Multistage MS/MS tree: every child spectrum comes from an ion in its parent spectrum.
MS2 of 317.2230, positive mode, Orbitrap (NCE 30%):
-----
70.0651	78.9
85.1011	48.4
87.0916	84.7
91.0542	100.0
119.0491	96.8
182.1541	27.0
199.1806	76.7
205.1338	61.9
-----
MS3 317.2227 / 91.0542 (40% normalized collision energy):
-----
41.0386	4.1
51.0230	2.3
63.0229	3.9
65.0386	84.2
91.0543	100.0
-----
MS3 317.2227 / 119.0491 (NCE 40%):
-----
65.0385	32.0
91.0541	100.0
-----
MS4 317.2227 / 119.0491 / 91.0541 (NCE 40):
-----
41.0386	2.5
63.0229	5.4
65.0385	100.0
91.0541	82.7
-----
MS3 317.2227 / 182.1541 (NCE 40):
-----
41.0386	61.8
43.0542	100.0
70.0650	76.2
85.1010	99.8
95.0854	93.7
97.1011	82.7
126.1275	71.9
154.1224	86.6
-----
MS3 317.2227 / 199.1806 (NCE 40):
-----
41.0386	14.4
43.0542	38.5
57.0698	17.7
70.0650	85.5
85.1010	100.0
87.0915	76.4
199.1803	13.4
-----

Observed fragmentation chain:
C19H29N2O2+, minus C12H22N2O2 gives C7H7+
C19H29N2O2+, minus C11H22N2O gives C8H7O+, minus CO gives C7H7+
C19H29N2O2+, minus C8H9NO gives C11H20NO+
C19H29N2O2+, minus C8H6O gives C11H23N2O+
Q: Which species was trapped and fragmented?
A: [M+H]+
Q: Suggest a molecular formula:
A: C19H28N2O2
Q: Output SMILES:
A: CC(C)CC(C)C(=O)NC1CCN(C(=O)C2C=CC=CC=C2)C1
